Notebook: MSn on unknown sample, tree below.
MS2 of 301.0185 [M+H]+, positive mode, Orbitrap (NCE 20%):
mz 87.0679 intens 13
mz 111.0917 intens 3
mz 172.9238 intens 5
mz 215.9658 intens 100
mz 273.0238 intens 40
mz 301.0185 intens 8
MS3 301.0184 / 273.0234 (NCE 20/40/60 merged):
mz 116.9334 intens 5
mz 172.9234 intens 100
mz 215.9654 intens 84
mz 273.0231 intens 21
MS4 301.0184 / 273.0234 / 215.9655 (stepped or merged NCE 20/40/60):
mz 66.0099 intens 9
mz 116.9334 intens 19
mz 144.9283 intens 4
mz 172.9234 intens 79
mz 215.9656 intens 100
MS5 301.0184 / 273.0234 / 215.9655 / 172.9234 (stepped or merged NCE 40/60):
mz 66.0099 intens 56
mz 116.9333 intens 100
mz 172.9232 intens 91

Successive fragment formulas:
C11H14BrN2O3+, minus CO gives C10H14BrN2O2+, minus C3H7N gives C7H7BrNO2+, minus C2H5N gives C5H2BrO2+
Question: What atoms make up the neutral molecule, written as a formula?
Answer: C11H13BrN2O3
Question: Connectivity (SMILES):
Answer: CCC1C(=O)NCCN1C(=O)c1ccc(Br)o1
